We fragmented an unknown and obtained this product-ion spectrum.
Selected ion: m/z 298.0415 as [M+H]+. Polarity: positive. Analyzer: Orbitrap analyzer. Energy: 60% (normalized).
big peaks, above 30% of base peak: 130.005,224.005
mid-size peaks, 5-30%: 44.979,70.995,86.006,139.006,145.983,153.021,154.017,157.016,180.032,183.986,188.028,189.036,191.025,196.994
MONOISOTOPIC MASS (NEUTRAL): 297.0339. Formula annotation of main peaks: 224.005 C9H7ClN3S+, 189.036 C9H7N3S+, 188.028 C9H6N3S+, 86.006 C3H4NS+. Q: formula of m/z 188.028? C9H6N3S+. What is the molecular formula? C12H12ClN3O2S. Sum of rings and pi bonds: 8. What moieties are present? ester; aniline nitrogen; pyridine; thiazole; aryl chloride. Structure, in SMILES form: CCOC(=O)Cc1csc(Nc2ccc(Cl)cn2)n1.
